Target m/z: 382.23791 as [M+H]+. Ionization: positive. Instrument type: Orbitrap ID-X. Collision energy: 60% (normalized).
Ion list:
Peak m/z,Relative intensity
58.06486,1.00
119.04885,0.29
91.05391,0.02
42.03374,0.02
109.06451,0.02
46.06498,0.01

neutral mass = 381.2304
fragments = 119.04885 C8H7O+, 58.06486 C3H8N+
diagnostic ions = 91.05391 = benzyl/tropylium, 58.06486 = dimethyliminium
formula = C24H31NO3
smiles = Cc1ccc(C(=O)Oc2ccc(C(CN(C)C)C3(O)CCCCC3)cc2)cc1
name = Ansofaxine
